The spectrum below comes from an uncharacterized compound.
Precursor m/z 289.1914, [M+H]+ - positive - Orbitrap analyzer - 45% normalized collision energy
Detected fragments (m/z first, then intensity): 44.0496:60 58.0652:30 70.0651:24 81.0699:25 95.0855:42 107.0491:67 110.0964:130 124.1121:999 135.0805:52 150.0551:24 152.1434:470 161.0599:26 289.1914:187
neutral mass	288.1838
formula	C17H24N2O2
groups	amide; tertiary amine; benzene ring; pyrrolidine
smiles	NC(=O)c1ccc(OCCCN2CC3CCCC3C2)cc1
